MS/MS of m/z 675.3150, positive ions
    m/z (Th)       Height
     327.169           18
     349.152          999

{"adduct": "[2M+Na]+", "formula": "C19H22N2O3", "rdbe": "10", "instrument": "Bruker timsTOF Pro 2", "collision_energy": "20 eV", "ccs": "261.8"}
